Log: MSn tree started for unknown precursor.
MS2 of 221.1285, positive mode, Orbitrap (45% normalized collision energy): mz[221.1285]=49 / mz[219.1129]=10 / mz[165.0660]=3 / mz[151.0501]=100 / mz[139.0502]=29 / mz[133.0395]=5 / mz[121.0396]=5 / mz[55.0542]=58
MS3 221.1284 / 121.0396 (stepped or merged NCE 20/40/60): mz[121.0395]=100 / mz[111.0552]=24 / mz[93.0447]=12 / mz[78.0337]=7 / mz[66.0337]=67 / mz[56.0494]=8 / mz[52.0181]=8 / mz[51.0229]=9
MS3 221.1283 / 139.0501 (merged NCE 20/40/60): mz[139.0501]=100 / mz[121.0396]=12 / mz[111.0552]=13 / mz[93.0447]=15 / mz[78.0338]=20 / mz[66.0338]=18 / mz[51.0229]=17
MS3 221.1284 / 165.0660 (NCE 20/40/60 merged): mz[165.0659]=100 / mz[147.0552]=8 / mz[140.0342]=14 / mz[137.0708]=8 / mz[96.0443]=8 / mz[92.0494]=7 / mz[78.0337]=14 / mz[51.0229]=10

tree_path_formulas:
C12H17N2O2+, minus C6H12O gives C6H5N2O+
C12H17N2O2+, minus C6H10 gives C6H7N2O2+
C12H17N2O2+, minus C4H8 gives C8H9N2O2+
ADDUCT: [M+H]+
FORMULA: C12H16N2O2
SMILES: C1CCCCN(c2ccc(C(=O)O)cn2)C1
